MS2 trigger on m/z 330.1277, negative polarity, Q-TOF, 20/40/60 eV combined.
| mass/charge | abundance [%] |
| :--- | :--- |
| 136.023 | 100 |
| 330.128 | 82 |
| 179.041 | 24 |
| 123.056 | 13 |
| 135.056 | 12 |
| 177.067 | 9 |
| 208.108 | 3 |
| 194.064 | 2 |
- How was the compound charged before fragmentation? [M-H]-
- Formula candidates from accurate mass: C17H21N3O2S (-1.4 ppm), C12H24F3N3S2 (-4.2 ppm), C10H15F2N9O2 (+10.0 ppm); 54 CHNOPSFCl formulas within 10 ppm
- Formula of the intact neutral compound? C17H21N3O2S
- Structure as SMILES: CSc1ccc(CNC(=O)CCc2c(C)nc(=O)[nH]c2C)cc1
- State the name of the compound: 3-(4,6-dimethyl-2-oxo-1,2-dihydropyrimidin-5-yl)-N-{[4-(methylsulfanyl)phenyl]methyl}propanamide
